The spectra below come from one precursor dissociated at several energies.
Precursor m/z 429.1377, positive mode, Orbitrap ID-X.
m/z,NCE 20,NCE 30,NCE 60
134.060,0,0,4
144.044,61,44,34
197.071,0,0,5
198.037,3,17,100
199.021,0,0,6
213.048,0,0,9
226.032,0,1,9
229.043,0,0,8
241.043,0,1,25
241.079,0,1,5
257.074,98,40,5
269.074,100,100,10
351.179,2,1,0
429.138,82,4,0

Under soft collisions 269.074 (C15H13N2OS+) leads; under hard collisions 198.037 (C12H8NS+) leads.
How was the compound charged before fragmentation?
[M+H]+
What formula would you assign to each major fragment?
269.074 C15H13N2OS+, 257.074 C14H13N2OS+, 241.043 C13H9N2OS+, 198.037 C12H8NS+, 144.044 C9H6NO+
So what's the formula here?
C24H20N4O2S
Translate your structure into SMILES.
CCN1C(=O)c2cccnc2Sc2cc(CNC(=O)c3cccc4[nH]ccc34)ccc21
Compound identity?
N-[(6-ETHYL-5-OXO-5,6-DIHYDROPYRIDO[2,3-B][1,5]BENZOTHIAZEPIN-9-YL)METHYL]-1H-INDOLE-4-CARBOXAMIDE
